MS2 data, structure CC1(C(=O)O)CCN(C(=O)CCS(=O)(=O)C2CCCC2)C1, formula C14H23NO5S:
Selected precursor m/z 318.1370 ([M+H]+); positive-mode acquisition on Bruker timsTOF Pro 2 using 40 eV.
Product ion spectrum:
74.9906;6
82.0659;5
84.0816;100
102.9857;43
110.0608;2
112.0764;28
117.0375;4
120.9958;23
128.0711;38
130.0867;50
138.0920;47
156.0660;13
166.0874;4
184.0972;43
186.0594;4
232.0645;38
CCS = 174.4
